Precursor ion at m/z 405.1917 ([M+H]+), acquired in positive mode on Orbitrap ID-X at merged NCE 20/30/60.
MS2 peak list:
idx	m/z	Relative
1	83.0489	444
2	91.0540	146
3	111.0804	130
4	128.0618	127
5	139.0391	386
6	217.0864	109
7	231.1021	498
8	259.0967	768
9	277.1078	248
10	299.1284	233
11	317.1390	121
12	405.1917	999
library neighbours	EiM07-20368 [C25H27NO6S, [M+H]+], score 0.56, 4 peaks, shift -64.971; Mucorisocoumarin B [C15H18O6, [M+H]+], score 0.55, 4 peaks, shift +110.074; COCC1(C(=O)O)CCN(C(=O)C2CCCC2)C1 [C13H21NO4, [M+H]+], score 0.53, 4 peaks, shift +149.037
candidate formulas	C23H32O2S2 (+0.1 ppm), C22H28O7 (+2.3 ppm), C23H27ClF2N2 (+3.3 ppm); 57 CHNOPSFCl formulas within 5 ppm
formula	C22H28O7
fragments	277.1078 C15H17O5+; 259.0967 C15H15O4+; 231.1021 C14H15O3+; 139.0391 C7H7O3+; 83.0489 C5H7O+
rdbe	9
np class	Polyketides > Linear polyketides
smiles	COc1cc(=O)oc(C=CC=CC=CC2OC3OC(C)C(C)(O)C3(C)C2O)c1C
name	Asteltoxin C
reported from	Pochonia bulbillosa
